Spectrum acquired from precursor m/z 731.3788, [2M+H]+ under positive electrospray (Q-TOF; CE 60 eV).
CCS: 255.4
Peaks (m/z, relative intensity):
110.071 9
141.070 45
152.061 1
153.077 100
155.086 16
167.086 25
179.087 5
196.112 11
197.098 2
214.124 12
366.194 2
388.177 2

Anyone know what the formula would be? C20H23N5O2. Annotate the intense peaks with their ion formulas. 214.124 C14H16NO+, 167.086 C13H11+, 155.086 C12H11+, 153.077 C6H9N4O+, 141.070 C11H9+. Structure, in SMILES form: CCn1cnnc1CNC(=O)N1CC(OCc2cccc3ccccc23)C1.
